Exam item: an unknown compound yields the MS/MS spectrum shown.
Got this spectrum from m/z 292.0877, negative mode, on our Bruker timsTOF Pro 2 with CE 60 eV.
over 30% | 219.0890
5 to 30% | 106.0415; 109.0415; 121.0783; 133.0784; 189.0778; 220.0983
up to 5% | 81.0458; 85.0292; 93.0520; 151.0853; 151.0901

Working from [M-H]-: M = 292.0877 + 1.0073 = 293.0950 Da.
Of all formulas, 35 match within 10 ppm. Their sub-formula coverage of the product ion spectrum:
C12H15N5O2S +1.1 ppm, 99%
C10H17FN3O4P +3.1 ppm, 99%
C7H16ClN9S +4.0 ppm, 97%
C12H12FN5O3 +8.7 ppm, 96%
Rather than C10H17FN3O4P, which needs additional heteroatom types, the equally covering C12H15N5O2S is selected (+1.1 ppm, RDBE 8).
Product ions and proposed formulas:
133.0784 C8H9N2-, loss of C4H5N3O2S
121.0783 C7H9N2-, loss of C5H5N3O2S
109.0415 C5H5N2O-, loss of C7H9N3OS
85.0292 C4H5O2-, loss of C8H9N5S
81.0458 C4H5N2-, loss of C8H9N3O2S
For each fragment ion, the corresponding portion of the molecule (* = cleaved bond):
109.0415 *OC(*)c1cnn(C)c1
81.0458 *c1cnn(C)c1
Identified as Cc1nnc(NC(=O)C2CCOC2c2cnn(C)c2)s1 (molecular formula C12H15N5O2S).
No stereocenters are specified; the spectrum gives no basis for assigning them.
